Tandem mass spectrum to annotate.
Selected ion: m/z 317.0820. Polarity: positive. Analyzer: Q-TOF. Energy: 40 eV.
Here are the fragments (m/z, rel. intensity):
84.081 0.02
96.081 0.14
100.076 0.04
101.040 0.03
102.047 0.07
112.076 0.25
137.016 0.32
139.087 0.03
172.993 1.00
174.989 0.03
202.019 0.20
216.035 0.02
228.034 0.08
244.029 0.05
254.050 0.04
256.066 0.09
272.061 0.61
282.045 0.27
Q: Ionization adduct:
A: [M+H]+
Q: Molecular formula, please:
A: C14H18Cl2N2O2
Q: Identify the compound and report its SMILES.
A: c1c(Cl)cc(Cl)cc1CCN1CCCC(O)(C(N)=O)C1
